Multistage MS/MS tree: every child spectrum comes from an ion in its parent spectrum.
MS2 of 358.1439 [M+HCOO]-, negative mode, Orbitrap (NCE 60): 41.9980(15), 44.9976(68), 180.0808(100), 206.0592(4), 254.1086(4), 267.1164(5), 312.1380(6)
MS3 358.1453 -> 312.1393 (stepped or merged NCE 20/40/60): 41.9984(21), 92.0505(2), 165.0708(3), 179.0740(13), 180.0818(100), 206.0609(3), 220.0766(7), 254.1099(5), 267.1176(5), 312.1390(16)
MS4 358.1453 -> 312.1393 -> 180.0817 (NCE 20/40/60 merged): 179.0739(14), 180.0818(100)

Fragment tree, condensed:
C23H20NO3- -(CH2O2)-> C22H18NO- -(C9H8O)-> C13H10N-
formula: C22H19NO
smiles: c1c(NC(=O)CCc2ccccc2)ccc2c1Cc1ccccc1-2
